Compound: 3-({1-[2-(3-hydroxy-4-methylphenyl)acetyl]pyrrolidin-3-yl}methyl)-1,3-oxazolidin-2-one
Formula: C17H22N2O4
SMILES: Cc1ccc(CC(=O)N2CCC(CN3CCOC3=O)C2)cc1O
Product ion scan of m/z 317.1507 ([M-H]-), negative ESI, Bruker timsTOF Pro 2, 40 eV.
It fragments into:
273.162 = 100
147.045 = 63
121.066 = 50
230.119 = 18
216.103 = 14
120.057 = 7
133.065 = 3
161.060 = 3
CCS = 170.9
